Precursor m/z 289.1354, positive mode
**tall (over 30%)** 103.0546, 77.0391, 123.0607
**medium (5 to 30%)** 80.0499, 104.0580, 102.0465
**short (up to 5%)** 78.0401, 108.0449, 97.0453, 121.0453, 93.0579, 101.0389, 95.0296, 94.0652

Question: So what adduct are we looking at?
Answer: [M+H]+
Question: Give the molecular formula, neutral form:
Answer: C16H17FN2O2
Question: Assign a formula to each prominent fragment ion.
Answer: 123.0607 C8H8F+, 103.0546 C8H7+, 102.0465 C8H6+, 80.0499 C5H6N+, 77.0391 C6H5+
Question: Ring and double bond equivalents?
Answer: 9
Question: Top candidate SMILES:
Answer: CN(CCc1ccc(F)cc1)Cc1ncccc1C(=O)O
Question: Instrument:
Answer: Bruker timsTOF Pro 2
Question: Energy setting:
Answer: 60 eV
Question: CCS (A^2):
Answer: 160.7
